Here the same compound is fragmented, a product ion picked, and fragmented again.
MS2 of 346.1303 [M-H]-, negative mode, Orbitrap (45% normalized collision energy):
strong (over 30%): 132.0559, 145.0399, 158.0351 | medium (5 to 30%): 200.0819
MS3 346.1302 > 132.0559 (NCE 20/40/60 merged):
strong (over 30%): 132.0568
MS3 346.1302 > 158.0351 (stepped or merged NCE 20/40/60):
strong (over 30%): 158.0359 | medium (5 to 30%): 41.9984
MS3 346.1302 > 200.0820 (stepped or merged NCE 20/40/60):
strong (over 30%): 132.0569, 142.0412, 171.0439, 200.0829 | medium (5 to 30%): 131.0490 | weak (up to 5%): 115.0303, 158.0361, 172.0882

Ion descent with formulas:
C19H16N5O2- -(C12H10N2O2)-> C7H6N3-
C19H16N5O2- -(C11H12N2O)-> C8H4N3O-
C19H16N5O2- -(C8H6N2O)-> C11H10N3O-
Question: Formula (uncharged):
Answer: C19H17N5O2
Question: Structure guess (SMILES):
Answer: CCC(C(=O)Nc1nc2ccccc2[nH]1)n1cnc2ccccc2c1=O
